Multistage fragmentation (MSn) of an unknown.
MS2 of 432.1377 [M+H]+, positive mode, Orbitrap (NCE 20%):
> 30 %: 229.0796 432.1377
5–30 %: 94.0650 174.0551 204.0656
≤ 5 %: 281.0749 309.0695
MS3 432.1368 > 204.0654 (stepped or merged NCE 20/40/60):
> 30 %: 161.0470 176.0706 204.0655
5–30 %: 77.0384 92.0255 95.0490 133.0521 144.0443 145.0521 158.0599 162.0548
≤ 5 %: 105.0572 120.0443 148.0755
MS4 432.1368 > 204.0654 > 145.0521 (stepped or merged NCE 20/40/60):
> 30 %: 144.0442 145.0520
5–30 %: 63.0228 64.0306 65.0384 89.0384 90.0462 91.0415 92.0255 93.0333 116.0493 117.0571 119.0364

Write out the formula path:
C24H22N3O3S+ -(C13H12N2S)-> C11H10NO3+ -(C2H3O2)-> C9H7NO+
{"formula": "C24H21N3O3S", "smiles": "COc1ccccc1NC(=O)CC1SC(=Nc2ccccc2)N(c2ccccc2)C1=O"}
